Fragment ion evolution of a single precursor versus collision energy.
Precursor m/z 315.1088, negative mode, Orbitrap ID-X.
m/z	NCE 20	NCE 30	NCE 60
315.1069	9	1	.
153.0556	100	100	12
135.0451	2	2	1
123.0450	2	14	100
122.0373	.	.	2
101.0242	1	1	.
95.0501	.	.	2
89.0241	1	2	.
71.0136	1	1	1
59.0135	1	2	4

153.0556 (C8H9O3-) rules the low-energy spectrum, and 123.0450 (C7H7O2-) rules the high-energy one.
Q: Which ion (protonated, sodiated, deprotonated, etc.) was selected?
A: [M-H]-
Q: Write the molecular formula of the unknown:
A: C14H20O8
Q: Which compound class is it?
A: Organooxygen compounds / Carbohydrates and carbohydrate conjugates
Q: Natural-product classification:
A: Shikimates and Phenylpropanoids > Phenylethanoids (C6-C2)
Q: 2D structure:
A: OCCc1ccc(OC2OC(CO)C(O)C(O)C2O)c(O)c1
Q: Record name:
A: 2-Hydroxy-4-(2-hydroxyethyl)phenyl-beta-D-glucopyranoside
